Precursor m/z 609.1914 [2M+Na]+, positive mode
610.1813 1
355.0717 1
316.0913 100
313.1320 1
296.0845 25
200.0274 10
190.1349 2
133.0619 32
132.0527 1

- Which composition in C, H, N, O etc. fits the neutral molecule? C11H17F2N3O2S
- Chemical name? 1-(2,2-difluoro-3,3-dimethylcyclopropyl)-N-methyl-N-(1-methyl-1H-pyrazol-3-yl)methanesulfonamide
- What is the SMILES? CC1(C)C(CS(=O)(=O)N(C)c2ccn(C)n2)C1(F)F
- Instrument: Bruker timsTOF Pro 2
- CE: 20/40/60 eV combined
- Collision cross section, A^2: 228.4
